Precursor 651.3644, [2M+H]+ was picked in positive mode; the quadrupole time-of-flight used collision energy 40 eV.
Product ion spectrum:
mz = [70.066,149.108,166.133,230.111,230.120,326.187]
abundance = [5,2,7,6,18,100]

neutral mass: 325.1790
formula: C19H23N3O2
fragments: 326.187 C19H24N3O2+; 230.120 C14H16NO2+; 166.133 C9H16N3+; 70.066 C4H8N+
diagnostic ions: 70.066 = pyrrolinium (proline/pyrrolidine immonium)
smiles: c1cc2c(cc1CC(=O)N1CCCC1c1c(C)n[nH]c1C)CCO2
name: 2-(2,3-dihydro-1-benzofuran-5-yl)-1-[2-(3,5-dimethyl-1H-pyrazol-4-yl)pyrrolidin-1-yl]ethan-1-one
